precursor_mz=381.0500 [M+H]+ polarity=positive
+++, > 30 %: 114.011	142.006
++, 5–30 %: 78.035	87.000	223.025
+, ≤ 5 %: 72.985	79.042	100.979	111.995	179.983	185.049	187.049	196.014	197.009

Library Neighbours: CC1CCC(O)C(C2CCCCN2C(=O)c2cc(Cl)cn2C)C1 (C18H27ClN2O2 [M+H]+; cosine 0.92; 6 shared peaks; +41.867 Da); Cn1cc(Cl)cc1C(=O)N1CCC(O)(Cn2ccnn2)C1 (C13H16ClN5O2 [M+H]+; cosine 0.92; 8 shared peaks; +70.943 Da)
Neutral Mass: 380.0419
Formula: C14H13Cl2F3N4O
Fragments: 142.006 C6H5ClNO+
Smiles: Cn1cc(Cl)cc1C(=O)NCCNc1ncc(C(F)(F)F)cc1Cl
Name: 4-chloro-N-(2-{[3-chloro-5-(trifluoromethyl)pyridin-2-yl]amino}ethyl)-1-methyl-1H-pyrrole-2-carboxamide
Instrument: Bruker timsTOF Pro 2
Collision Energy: 60 eV
Ccs: 183.9
